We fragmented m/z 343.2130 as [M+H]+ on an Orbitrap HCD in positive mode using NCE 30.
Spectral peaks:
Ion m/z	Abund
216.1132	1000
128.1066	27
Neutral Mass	342.2056
Candidate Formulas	C11H28ClFN8O (-0.4 ppm), C19H26N4O2 (+0.4 ppm), C9H27FN10OS (-4.9 ppm), C18H31ClN2O2 (-4.9 ppm); 20 CHNOPSFCl formulas within 5 ppm
Formula	C19H26N4O2
Fragments	216.1132 C12H14N3O+
Smiles	C1CN(C(=O)NCCc2nc3ccccc3n2CC)CCC12CCO2
